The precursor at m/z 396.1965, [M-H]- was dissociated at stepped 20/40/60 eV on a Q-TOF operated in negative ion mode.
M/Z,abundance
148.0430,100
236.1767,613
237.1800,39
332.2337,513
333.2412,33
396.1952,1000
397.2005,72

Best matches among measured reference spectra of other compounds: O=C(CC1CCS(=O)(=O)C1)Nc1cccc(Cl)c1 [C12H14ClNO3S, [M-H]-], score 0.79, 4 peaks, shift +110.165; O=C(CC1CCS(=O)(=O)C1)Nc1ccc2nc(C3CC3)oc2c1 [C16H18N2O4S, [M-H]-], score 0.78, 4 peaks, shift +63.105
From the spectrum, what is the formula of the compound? C19H31N3O4S
Resolved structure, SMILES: O=C(C1CCCN1C(=O)C1CCCC1)N1CC(S(=O)(=O)NC2CCCC2)C1
What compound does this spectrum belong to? 1-(1-cyclopentanecarbonylpyrrolidine-2-carbonyl)-N-cyclopentylazetidine-3-sulfonamide
